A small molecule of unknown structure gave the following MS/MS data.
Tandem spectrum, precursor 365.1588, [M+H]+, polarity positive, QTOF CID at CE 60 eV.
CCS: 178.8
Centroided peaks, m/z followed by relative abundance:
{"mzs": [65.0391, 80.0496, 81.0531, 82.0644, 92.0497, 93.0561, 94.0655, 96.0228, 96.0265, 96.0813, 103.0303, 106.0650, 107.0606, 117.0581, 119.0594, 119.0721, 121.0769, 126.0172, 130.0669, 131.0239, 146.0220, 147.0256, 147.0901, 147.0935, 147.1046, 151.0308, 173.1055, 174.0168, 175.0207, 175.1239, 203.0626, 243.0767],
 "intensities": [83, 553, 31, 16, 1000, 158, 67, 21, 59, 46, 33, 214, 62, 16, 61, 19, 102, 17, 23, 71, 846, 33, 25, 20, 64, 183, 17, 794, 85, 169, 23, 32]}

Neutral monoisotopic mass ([M+H]+): 365.1588 - 1.0073 = 364.1515 Da
Accurate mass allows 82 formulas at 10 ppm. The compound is C18H19F3N4O (+1.2 ppm, 10 rings plus double bonds).
Key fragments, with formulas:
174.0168 C7H3F3NO+, loss of C11H17N3
151.0308 C7H4FN2O+, loss of C11H16F2N2
146.0220 C6H3F3N+, loss of C12H17N3O
131.0239 C7H3N2O+, loss of C11H17F3N2
106.0650 C7H8N+, loss of C11H12F3N3O
94.0655 C6H8N+, loss of C12H12F3N3O
92.0497 C6H6N+, loss of C12H14F3N3O
80.0496 C5H6N+, loss of C13H14F3N3O
65.0391 C5H5+, loss of C13H15F3N4O
Fragment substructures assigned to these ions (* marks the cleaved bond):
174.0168 *C(=O)c1cccnc1C(F)(F)F
146.0220 *c1cccnc1C(F)(F)F
94.0655 *Cc1ccncc1
92.0497 *Cc1ccncc1
The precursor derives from N-{1-[(pyridin-4-yl)methyl]piperidin-4-yl}-2-(trifluoromethyl)pyridine-3-carboxamide (C18H19F3N4O), SMILES C(c1ccncc1)N1CCC(NC(=O)c2cccnc2C(F)(F)F)CC1.
